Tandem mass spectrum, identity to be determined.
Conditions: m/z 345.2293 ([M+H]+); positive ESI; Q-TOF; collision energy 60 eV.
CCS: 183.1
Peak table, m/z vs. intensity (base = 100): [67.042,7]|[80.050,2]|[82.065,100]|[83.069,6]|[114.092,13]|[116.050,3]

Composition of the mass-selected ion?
C19H29N4O2+
Note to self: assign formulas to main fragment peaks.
114.092 C6H12NO+, 82.065 C5H8N+, 67.042 C4H5N+
Assign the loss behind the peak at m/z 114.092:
C13H17N3O
Identify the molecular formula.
C19H28N4O2
Output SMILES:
COC1CC(C(=O)N(CCN(C)C)Cc2cccc(C#N)c2)N(C)C1
Name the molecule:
(2S,4S)-N-[(3-cyanophenyl)methyl]-N-[2-(dimethylamino)ethyl]-4-methoxy-1-methylpyrrolidine-2-carboxamide
